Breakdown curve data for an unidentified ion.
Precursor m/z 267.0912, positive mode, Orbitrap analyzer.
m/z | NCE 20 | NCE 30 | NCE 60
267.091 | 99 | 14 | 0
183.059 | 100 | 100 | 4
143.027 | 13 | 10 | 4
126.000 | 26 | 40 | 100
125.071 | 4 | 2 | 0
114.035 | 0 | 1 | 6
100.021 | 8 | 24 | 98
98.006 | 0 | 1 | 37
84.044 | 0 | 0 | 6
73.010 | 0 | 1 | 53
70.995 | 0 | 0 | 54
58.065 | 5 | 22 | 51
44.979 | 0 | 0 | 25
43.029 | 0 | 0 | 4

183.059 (C8H11N2OS+) is most intense at low collision energy but is overtaken by 126.000 (C5H4NOS+) at high collision energy.
- Ionized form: [M+H]+
- Annotated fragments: 183.059 C8H11N2OS+; 143.027 C5H7N2OS+; 126.000 C5H4NOS+; 100.021 C4H6NS+; 98.006 C4H4NS+; 58.065 C3H8N+
- Empirical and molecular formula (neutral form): C11H14N4O2S
- Which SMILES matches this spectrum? Cc1nc(C(C)(C)NC(=O)c2scnc2C)no1
